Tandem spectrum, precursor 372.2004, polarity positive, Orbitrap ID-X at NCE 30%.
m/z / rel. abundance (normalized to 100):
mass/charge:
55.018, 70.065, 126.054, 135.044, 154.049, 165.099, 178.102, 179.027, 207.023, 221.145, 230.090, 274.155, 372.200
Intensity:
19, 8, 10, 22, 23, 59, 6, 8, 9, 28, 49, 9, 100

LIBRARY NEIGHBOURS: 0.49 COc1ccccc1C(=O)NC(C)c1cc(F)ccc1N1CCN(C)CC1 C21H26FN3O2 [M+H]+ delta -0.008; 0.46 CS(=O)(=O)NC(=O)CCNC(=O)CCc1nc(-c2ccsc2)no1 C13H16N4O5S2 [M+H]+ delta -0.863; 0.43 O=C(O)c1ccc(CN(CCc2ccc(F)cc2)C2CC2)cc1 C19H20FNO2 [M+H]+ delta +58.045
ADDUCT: [M+Na]+
CANDIDATE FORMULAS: C15H29F2N5S (0.0 ppm), C17H27N5O3 (-0.6 ppm), C12H27F4N5O2 (+3.1 ppm); 9 CHNOPSFCl formulas within 5 ppm
FORMULA: C17H27N5O3
RDBE: 7
GROUPS: amide, urea
SMILES: CCc1n[nH]c(=O)c(CNC(=O)N2CCCN(C(C)=O)CC2)c1CC
